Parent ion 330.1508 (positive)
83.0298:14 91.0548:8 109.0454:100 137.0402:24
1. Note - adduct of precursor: [M+H]+
2. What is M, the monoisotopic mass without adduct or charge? 329.1427
3. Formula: C19H20FNO3
4. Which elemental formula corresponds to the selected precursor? C19H21FNO3+
5. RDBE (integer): 10
6. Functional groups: carboxylic acid, amide, benzene ring, aryl fluoride
7. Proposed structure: CCC(CNC(=O)c1cccc(F)c1C)(C(=O)O)c1ccccc1
8. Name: 2-{[(3-fluoro-2-methylphenyl)formamido]methyl}-2-phenylbutanoic acid
9. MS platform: Bruker timsTOF Pro 2
10. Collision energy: 60 eV
11. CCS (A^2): 173.4
